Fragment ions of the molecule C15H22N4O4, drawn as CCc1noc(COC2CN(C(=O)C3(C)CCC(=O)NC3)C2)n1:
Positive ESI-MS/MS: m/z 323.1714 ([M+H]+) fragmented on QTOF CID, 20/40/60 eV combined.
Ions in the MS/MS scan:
mz,intensity
81.045,12
109.077,16
111.056,5
112.076,13
166.087,5
239.103,4
294.146,100
323.172,16
